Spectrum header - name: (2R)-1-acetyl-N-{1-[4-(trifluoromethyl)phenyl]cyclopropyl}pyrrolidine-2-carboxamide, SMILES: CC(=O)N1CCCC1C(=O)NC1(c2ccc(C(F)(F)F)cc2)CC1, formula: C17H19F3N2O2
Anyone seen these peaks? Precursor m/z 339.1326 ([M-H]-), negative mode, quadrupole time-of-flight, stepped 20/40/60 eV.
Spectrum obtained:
strong (>30%): 297.123 339.133
medium (5-30%): 145.028 180.063 200.070 227.057 277.117 295.106
Collision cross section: 177.3
